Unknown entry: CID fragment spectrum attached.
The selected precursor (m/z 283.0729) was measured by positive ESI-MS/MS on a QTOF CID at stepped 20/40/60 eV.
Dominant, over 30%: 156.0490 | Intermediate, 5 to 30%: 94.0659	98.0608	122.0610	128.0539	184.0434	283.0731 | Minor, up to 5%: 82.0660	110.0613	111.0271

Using [M+H]+, the arithmetic 283.0729 - 1.0073 gives 282.0656 Da for M.
Taking C10H13F3N2O2S from the 42 candidates at 10 ppm (+2.3 ppm error, RDBE 4).
The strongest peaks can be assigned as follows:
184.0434 C8H10NO2S+, loss of C2H4F3N
98.0608 C5H8NO+, loss of C5H6F3NOS
So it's C1SC2(C)CCC(=O)N2C1C(=O)NCC(F)(F)F, which fits C10H13F3N2O2S.
